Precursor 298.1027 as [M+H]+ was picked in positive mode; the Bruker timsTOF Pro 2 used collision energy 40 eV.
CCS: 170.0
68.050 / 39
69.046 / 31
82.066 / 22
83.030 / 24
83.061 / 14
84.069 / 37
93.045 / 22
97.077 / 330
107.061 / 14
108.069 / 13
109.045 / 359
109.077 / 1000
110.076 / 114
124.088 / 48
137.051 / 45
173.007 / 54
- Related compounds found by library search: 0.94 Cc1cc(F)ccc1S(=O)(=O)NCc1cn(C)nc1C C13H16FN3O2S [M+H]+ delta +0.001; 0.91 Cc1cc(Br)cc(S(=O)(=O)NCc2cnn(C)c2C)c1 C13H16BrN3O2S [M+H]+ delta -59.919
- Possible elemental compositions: C14H20NO2PS (+0.6 ppm), C11H10F3N7 (+1.5 ppm), C13H16FN3O2S (+2.3 ppm), C8H14F3N7S (-9.8 ppm); 34 CHNOPSFCl formulas within 10 ppm
- Which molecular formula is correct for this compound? C13H16FN3O2S
- What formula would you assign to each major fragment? 173.007 C7H6FO2S+; 109.077 C6H9N2+; 109.045 C7H6F+; 97.077 C5H9N2+
- Can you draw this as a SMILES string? Cc1ccc(S(=O)(=O)NCc2c(C)n[nH]c2C)cc1F
